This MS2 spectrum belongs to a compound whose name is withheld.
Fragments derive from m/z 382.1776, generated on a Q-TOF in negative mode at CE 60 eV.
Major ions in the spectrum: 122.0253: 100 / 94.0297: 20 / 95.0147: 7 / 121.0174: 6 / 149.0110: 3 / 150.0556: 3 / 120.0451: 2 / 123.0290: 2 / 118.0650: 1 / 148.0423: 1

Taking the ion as [M-H]-, the neutral mass is 382.1776 + 1.0073 = 383.1849 Da.
My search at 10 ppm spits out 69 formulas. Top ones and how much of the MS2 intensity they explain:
C21H25N3O4 +1.0 ppm, 100%
C18H26FN3O5 -2.0 ppm, 100%
C19H30NO5P -3.3 ppm, 100%
C15H26N7O3P +3.7 ppm, 100%
Fragment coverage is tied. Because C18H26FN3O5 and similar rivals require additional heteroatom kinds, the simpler C21H25N3O4 is chosen (+1.0 ppm; RDBE 11).
Given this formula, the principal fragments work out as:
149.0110 C7H3NO3-, loss of C14H21N2O
122.0253 C6H4NO2-, loss of C15H20N2O2
121.0174 C6H3NO2-, loss of C15H21N2O2
94.0297 C5H4NO-, loss of C16H20N2O3
Compound: CNC(=O)c1ccc(CN(C)C(C)C(=O)Nc2ccc3c(c2)OCCO3)cc1; Formula: C21H25N3O4
